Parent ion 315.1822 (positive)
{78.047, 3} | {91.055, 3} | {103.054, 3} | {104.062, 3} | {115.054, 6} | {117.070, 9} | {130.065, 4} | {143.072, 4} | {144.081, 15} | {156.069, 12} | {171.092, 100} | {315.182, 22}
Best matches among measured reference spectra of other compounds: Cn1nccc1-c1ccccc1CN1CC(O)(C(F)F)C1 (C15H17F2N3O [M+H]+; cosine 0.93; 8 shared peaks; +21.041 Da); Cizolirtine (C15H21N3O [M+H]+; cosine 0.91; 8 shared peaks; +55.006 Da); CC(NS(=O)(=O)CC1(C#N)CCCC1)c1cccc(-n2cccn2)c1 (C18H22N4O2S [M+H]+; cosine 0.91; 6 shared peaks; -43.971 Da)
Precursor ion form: [M+H]+
If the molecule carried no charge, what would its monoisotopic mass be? 314.1743
Which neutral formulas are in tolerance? C11H28Cl2N6 (-1.0 ppm), C17H22N4O2 (+2.1 ppm), C10H27FN6S2 (+8.5 ppm), C14H26N4O2S (-8.7 ppm), C12H20F2N8 (-9.5 ppm); 28 CHNOPSFCl formulas within 10 ppm
Formula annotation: C17H22N4O2
Interpreted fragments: 171.092 C11H11N2+; 156.069 C10H8N2+; 130.065 C9H8N+; 117.070 C9H9+; 115.054 C9H7+
The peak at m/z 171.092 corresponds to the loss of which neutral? C6H12N2O2
Deduced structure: COC1CC(C(N)=O)N(Cc2ccc(-n3ccnc3)cc2C)C1
What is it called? (2S,4S)-1-{[4-(1H-imidazol-1-yl)-2-methylphenyl]methyl}-4-methoxypyrrolidine-2-carboxamide
Instrument: Bruker timsTOF Pro 2
Which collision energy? 20/40/60 eV combined
